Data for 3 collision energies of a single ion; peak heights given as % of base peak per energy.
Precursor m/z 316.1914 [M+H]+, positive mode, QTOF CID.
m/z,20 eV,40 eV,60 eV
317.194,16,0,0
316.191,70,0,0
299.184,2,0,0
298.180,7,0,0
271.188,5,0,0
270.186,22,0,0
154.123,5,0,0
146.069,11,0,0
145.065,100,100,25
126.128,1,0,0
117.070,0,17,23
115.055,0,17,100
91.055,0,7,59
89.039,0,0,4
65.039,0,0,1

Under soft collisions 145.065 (C10H9O+) leads; under hard collisions 115.055 (C9H7+) leads.
Q: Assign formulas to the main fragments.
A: 270.186 C18H24NO+, 145.065 C10H9O+, 117.070 C9H9+, 115.055 C9H7+, 91.055 C7H7+
Q: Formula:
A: C19H25NO3
Q: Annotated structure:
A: CC(C)(C(=O)O)C1CCCN(C(=O)c2cccc(C3CC3)c2)C1
Q: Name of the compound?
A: 2-[1-(3-cyclopropylbenzoyl)piperidin-3-yl]-2-methylpropanoic acid
